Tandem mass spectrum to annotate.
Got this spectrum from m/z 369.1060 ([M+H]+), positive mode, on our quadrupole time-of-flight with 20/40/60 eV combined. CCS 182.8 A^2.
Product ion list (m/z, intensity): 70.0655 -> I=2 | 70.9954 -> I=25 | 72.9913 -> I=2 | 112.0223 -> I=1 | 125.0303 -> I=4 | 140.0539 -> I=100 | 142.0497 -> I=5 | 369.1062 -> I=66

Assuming [M+H]+, subtracting the adduct gives 369.1060 - 1.0073 = 368.0987 Da for the neutral.
Elemental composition C15H20N4O3S2 (+2.8 ppm, RDBE 8), picked from 139 formulas within 10 ppm.
Top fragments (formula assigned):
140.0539 C7H10NS+, loss of C8H11N3O3S
125.0303 C6H7NS+, loss of C9H14N3O3S
The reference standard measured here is 7-methanesulfonyl-3-[(2-propyl-1,3-thiazol-4-yl)methyl]-3H,4H,5H,6H,7H,8H-pyrido[3,4-d]pyrimidin-4-one, C15H20N4O3S2, c12c(ncn(Cc3csc(CCC)n3)c1=O)CN(S(C)(=O)=O)CC2.
